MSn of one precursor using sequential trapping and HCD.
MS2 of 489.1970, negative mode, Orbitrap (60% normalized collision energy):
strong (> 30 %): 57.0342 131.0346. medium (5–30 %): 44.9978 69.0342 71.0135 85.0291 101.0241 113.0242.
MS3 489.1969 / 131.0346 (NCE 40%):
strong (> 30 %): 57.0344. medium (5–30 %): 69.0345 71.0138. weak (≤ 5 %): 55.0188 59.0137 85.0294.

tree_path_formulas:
C22H33O12-, minus C17H26O8 gives C5H7O4-
Adduct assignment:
[M+HCOO]-
Which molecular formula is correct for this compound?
C21H32O10
Class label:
Lipids and lipid-like molecules > Prenol lipids > Sesquiterpenoids
Propose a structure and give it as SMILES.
C=C(C(=O)OC1CC2(C)C(O)CCC(O)(CO)C2C(O)C1C(=C)C(=O)OC)C(O)CO
Q: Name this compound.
challenge-189
